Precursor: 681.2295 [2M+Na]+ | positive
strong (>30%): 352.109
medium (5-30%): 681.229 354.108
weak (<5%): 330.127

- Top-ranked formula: C17H19N3O2S
- Instrument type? Bruker timsTOF Pro 2
- Which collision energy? 20 eV
- CCS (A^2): 255.6
